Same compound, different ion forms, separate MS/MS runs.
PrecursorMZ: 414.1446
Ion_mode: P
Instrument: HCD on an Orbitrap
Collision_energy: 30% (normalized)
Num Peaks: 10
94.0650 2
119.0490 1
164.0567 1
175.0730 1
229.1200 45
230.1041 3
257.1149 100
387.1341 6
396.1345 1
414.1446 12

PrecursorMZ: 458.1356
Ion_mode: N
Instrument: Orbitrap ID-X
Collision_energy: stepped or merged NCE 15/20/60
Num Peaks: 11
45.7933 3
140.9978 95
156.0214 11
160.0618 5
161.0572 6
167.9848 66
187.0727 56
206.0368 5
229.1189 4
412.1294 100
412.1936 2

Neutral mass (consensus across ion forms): 413.1373 from 414.1446 as [M+H]+, 413.1374 from 458.1356 as [M+HCOO]-
Formula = C19H20ClN7O2
Fragments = from the [M+H]+ precursor, 257.1149 C12H13N6O+; 229.1200 C11H13N6+
Smiles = COc1ccc(Cl)cc1NC(=O)C1CCCN(c2cc(-n3cncn3)ncn2)C1
